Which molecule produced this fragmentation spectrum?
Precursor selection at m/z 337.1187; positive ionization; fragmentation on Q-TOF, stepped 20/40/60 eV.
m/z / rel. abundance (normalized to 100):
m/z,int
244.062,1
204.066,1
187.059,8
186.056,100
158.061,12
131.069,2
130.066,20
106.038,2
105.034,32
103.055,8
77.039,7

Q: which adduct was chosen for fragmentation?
[M+H]+
Chemical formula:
C19H16N2O4
Which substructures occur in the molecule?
ester, amide, benzene ring
Connectivity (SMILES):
Cc1nc(C(=O)OCC(=O)Nc2ccccc2)c(-c2ccccc2)o1
